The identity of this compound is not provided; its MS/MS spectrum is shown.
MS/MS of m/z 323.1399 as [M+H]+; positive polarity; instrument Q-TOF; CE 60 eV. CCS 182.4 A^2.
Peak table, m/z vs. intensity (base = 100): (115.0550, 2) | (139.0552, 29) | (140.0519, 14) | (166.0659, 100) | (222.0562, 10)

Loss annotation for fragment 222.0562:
C5H11NO
Elemental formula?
C19H18N2O3
Functional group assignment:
amide; alcohol; benzene ring; piperidine
Inferred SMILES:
O=C(c1ccc2nc(-c3ccccc3)oc2c1)N1CCC(O)CC1
